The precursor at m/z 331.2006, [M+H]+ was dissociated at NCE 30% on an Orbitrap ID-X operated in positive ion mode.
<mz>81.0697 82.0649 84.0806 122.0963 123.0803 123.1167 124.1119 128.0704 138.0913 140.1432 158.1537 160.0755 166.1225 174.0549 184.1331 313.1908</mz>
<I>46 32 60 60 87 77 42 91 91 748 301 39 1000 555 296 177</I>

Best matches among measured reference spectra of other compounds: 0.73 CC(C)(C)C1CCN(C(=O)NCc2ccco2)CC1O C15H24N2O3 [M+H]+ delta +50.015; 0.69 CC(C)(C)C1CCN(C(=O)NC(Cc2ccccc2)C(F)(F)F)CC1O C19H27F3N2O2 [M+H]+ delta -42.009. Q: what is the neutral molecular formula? C19H26N2O3. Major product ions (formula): 313.1908 C19H25N2O2+; 184.1331 C10H18NO2+; 174.0549 C10H8NO2+; 166.1225 C10H16NO+; 158.1537 C9H20NO+; 140.1432 C9H18N+; 138.0913 C8H12NO+; 123.0803 C8H11O+. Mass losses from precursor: H2O (water) to 313.1908. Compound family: Indolecarboxylic acids and derivatives. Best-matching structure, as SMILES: COc1ccc2[nH]c(C(=O)N3CCC(CC(C)(C)O)CC3)cc2c1.
